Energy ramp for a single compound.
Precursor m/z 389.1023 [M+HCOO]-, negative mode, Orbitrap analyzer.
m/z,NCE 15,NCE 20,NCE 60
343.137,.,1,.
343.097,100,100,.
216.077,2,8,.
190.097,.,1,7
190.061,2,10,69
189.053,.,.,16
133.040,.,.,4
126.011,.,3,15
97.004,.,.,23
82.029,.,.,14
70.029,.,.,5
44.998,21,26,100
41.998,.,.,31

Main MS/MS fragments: 343.097 C17H16ClN4O2-, 97.004 C3HN2O2-, 82.029 C4H4NO-, 41.998 CNO-. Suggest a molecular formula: C17H17ClN4O2. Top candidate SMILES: O=C(CN1CCN(c2cccc(Cl)c2)C1=O)NCc1cccnc1.
